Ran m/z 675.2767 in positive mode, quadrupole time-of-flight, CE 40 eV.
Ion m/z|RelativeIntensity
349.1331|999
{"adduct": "[2M+Na]+", "formula": "C19H19FN2O2"}
